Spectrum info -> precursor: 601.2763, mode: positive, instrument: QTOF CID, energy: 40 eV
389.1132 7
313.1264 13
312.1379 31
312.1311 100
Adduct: [2M+Na]+
Formula: C15H19N3O3
Precursor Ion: C30H38N6NaO6+
Fragments: 312.1311 C15H19N3NaO3+
